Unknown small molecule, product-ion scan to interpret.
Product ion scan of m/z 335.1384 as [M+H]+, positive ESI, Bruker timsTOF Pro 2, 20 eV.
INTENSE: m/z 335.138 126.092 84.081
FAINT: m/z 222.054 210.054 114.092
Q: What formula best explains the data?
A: C15H18F4N2O2
Q: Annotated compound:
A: 1-(4-{[5-fluoro-2-(2,2,2-trifluoroethoxy)phenyl]amino}piperidin-1-yl)ethan-1-one
Q: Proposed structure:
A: CC(=O)N1CCC(Nc2cc(F)ccc2OCC(F)(F)F)CC1
